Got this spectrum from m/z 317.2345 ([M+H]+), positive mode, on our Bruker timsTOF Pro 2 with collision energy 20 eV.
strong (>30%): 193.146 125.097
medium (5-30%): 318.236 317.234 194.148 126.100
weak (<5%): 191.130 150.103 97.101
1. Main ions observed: 193.146 C10H17N4+; 125.097 C8H13O+; 97.101 C7H13+
2. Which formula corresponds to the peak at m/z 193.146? C10H17N4+
3. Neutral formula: C18H28N4O
4. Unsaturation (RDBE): 7
5. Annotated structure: c1c(C)nc(N2CCN(C(=O)C3C(C)(C)C3(C)C)CC2)nc1C
